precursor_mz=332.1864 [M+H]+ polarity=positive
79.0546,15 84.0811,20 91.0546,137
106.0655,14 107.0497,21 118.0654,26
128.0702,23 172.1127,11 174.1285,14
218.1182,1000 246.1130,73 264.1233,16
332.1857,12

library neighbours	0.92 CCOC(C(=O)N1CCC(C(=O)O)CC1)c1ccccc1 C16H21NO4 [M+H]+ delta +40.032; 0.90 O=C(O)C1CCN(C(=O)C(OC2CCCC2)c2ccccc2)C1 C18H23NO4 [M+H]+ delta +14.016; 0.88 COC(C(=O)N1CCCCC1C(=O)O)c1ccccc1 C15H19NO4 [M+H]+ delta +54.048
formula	C19H25NO4
smiles	O=C(O)C1CCCN(C(=O)C(OC2CCCC2)c2ccccc2)C1
instrument	Bruker timsTOF Pro 2
collision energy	20/40/60 eV combined
ccs	178.3
